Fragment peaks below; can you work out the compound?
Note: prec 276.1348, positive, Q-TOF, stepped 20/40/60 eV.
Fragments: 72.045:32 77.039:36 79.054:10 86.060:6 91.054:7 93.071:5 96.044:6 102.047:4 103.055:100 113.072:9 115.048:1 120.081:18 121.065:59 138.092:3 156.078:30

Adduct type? [M+H]+
Molecular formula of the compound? C14H17N3O3
Propose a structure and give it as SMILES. Cc1noc(C)c1NC(=O)NC(CO)c1ccccc1
